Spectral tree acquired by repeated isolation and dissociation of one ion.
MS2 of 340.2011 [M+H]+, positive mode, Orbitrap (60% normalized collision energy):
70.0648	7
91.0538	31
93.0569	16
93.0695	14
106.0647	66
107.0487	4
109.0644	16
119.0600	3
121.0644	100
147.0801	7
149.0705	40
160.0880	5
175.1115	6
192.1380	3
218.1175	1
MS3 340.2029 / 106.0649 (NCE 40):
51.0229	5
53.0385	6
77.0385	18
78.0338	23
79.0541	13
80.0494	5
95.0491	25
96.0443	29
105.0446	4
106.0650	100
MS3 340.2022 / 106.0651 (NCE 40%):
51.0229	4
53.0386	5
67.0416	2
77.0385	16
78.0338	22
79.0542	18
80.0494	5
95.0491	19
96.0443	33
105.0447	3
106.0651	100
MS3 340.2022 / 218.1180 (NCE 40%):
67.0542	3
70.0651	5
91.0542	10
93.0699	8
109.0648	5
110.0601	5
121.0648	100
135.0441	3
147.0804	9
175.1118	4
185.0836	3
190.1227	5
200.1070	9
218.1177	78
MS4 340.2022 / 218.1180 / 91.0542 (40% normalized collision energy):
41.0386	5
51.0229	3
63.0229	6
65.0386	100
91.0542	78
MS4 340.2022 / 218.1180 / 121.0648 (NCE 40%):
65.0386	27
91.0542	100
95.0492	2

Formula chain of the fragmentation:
C20H26N3O2+, minus C13H18N2O2 gives C7H8N+
C20H26N3O2+, minus C13H18N2O2 gives C7H8N+
C20H26N3O2+, minus C7H10N2 gives C13H16NO2+, minus C6H9NO2 gives C7H7+
C20H26N3O2+, minus C7H10N2 gives C13H16NO2+, minus C5H7NO gives C8H9O+
What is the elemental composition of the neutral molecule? C20H25N3O2. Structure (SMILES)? COc1ccccc1CC1CCCN1C(=O)NCCc1cccnc1. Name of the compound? 2-[(2-methoxyphenyl)methyl]-N-[2-(pyridin-3-yl)ethyl]pyrrolidine-1-carboxamide.
